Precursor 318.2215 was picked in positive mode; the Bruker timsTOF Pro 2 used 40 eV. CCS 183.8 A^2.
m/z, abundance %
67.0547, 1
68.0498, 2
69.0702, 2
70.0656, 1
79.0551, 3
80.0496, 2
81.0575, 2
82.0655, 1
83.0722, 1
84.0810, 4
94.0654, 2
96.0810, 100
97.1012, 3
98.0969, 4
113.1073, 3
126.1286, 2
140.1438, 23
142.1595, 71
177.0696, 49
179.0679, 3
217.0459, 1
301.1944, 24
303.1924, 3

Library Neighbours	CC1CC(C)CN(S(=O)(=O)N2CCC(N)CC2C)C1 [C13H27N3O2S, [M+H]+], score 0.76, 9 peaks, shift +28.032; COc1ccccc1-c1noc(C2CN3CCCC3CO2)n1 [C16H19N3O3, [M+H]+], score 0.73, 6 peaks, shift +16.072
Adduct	[M+H]+
Neutral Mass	317.2137
Formula	C15H31N3O2S
Fragments	301.1944 C15H29N2O2S+, 142.1595 C9H20N+, 140.1438 C9H18N+, 98.0969 C6H12N+, 97.1012 C7H13+, 96.0810 C6H10N+, 84.0810 C5H10N+, 79.0551 C6H7+
Diagnostic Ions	84.0810 = tetrahydropyridinium (piperidine type)
Smiles	CC(C)(C)C1CCN(S(=O)(=O)N2CCC(CN)CC2)CC1
